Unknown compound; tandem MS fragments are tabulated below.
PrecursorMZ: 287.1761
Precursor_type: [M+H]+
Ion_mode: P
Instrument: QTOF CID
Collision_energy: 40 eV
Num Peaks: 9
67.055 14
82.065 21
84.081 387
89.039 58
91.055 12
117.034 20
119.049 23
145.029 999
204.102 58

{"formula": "C17H22N2O2", "smiles": "CCCN(C(=O)c1coc2ccccc12)C1CCNCC1"}
